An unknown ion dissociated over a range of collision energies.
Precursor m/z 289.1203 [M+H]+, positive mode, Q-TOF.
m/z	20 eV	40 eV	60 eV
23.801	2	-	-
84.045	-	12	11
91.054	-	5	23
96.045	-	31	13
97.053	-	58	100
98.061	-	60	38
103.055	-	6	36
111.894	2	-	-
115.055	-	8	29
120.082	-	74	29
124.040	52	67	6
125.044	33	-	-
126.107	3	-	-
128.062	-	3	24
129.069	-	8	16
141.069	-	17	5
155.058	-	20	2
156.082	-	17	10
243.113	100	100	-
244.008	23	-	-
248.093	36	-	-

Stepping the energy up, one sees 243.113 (C14H15N2O2+) lose its lead to 97.053 (C5H7NO+).
{"fragments": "243.113 C14H15N2O2+, 124.040 C6H6NO2+, 120.082 C8H10N+, 115.055 C9H7+, 103.055 C8H7+, 98.061 C5H8NO+, 97.053 C5H7NO+, 96.045 C5H6NO+", "formula": "C15H16N2O4", "smiles": "Cc1nc(C)c(C(=O)NC(Cc2ccccc2)C(=O)O)o1"}
